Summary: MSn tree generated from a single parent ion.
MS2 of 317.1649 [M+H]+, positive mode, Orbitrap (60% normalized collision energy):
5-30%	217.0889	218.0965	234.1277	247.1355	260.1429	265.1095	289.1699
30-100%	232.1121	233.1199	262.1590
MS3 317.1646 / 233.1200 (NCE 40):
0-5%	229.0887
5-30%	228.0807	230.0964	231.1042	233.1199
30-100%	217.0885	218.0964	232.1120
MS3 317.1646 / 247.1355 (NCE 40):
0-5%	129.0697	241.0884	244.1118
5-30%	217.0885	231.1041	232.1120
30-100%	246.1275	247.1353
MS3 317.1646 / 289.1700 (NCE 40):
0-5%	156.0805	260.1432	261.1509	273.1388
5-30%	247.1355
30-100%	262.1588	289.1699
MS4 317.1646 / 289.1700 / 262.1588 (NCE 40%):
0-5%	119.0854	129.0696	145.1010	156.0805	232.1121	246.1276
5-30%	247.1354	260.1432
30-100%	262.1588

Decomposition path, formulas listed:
C21H21N2O+, minus C4H6NO gives C17H15N+
C21H21N2O+, minus CO gives C20H21N2+, minus CHN gives C19H20N+
From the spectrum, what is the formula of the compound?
C21H20N2O
Translate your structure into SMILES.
c1cccc2nc(-c3ccc(C)cc3C)cc(C(=O)NC3CC3)c12
Structure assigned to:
N-cyclopropyl-2-(2,4-dimethylphenyl)quinoline-4-carboxamide
